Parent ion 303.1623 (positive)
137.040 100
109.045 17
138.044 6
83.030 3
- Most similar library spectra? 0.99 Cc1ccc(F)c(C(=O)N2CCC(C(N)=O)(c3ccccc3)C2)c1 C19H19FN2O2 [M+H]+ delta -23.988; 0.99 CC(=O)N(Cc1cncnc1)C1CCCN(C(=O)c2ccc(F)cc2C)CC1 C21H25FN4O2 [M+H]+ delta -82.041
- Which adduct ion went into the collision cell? [M+H]+
- Determine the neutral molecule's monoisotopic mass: 302.1543
- Formula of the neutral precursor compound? C16H19FN4O
- Assign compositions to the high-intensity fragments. 137.040 C8H6FO+, 109.045 C7H6F+
- SMILES: Cc1cccc(C(=O)N2CCC(Cn3cncn3)CC2)c1F
- Which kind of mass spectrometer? Bruker timsTOF Pro 2
- Collision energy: 40 eV
- CCS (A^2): 170.7
